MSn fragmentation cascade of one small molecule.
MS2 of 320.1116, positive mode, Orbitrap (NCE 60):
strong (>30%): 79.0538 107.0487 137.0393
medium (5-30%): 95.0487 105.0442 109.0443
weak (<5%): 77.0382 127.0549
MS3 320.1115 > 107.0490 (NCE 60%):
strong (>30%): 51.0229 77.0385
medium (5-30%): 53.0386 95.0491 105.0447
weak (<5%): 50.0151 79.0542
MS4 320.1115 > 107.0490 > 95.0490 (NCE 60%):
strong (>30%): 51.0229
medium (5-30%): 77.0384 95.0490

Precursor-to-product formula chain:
C17H19FNO2S+ -(C10H12FNOS)-> C7H7O+ -(C)-> C6H7O+
ADDUCT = [M+H]+
FORMULA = C17H18FNO2S
SMILES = Cc1ccc(C(=O)N2CCSC(c3ccco3)CC2)cc1F
